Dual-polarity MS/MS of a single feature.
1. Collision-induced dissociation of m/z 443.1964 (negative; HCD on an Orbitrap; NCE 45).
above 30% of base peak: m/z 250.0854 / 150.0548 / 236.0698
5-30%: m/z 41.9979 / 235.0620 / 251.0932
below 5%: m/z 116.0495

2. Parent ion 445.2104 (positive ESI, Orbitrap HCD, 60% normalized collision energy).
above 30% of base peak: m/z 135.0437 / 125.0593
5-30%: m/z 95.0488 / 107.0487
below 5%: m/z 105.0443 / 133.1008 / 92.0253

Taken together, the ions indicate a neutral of 444.2037 from 443.1964 as [M-H]-; 444.2031 from 445.2104 as [M+H]+.
{"formula": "C27H28N2O4", "fragments": "from the [M+H]+ precursor, 135.0437 C8H7O2+, 125.0593 C7H9O2+, 107.0487 C7H7O+, 95.0488 C6H7O+", "smiles": "N(CC(c1ccc(OCC)c(OC)c1)c1c[nH]c2ccccc12)C(=O)c1cccc(OC)c1"}
